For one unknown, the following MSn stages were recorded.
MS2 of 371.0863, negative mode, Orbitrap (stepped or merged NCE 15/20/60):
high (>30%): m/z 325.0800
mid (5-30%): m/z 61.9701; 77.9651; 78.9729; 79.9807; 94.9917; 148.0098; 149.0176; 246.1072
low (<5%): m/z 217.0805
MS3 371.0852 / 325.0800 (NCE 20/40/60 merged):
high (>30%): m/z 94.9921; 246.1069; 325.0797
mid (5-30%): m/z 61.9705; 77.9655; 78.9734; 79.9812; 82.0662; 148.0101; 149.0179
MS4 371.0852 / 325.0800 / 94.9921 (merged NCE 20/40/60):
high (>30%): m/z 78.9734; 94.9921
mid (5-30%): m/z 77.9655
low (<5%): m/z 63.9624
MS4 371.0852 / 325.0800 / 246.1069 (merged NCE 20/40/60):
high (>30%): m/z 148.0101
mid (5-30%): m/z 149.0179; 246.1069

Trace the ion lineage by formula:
C14H19N4O4S2-, minus CH2O2 gives C13H17N4O2S2-, minus C13H14N2S gives H3N2O2S-
C14H19N4O4S2-, minus CH2O2 gives C13H17N4O2S2-, minus HNO2S gives C13H16N3S-
Precursor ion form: [M+HCOO]-
What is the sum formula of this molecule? C13H18N4O2S2
Translate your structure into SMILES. NS(=O)(=O)NCC1CCCN(c2nc3ccccc3s2)C1
